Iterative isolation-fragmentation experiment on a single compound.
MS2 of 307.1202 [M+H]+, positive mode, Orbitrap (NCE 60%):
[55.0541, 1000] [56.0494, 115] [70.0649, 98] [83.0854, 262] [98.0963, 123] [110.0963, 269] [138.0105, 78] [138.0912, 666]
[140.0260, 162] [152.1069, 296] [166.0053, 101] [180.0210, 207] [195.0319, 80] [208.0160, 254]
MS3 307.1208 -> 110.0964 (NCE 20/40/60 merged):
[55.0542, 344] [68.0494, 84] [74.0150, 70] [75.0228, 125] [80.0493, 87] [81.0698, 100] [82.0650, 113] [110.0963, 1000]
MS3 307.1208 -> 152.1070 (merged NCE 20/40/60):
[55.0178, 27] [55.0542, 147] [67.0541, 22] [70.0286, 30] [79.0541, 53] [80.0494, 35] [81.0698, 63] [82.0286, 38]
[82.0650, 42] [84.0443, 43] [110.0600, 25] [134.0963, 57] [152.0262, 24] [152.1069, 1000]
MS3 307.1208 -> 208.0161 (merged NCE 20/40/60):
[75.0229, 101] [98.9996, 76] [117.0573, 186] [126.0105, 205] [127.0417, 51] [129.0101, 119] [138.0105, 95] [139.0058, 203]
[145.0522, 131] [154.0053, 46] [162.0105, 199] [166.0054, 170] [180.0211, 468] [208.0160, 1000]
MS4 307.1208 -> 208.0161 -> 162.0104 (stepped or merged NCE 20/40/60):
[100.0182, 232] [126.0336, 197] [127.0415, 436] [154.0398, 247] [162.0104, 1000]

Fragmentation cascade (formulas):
C16H20ClN2O2+ -(C9H8ClNO2)-> C7H12N+
C16H20ClN2O2+ -(C7H6ClNO)-> C9H14NO+
C16H20ClN2O2+ -(C6H13N)-> C10H7ClNO2+ -(CH2O2)-> C9H5ClN+
Based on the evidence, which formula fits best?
C16H19ClN2O2
Write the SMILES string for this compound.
c1cc(Cl)ccc1N1C(=O)CC(N2CCCCCC2)C1=O
